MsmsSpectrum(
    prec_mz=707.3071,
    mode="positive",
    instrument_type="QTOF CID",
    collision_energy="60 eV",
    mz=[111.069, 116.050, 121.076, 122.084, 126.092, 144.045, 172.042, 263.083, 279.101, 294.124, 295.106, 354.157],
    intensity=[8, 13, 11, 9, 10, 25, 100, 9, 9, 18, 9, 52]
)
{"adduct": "[2M+H]+", "formula": "C18H19N5O3", "fragments": "354.157 C18H20N5O3+, 172.042 C10H6NO2+, 144.045 C9H6NO+, 122.084 C7H10N2+, 121.076 C7H9N2+, 116.050 C8H6N+", "smiles": "COC1CN(C(=O)c2cc(O)nc3ccccc23)CC1c1cn(C)nn1"}
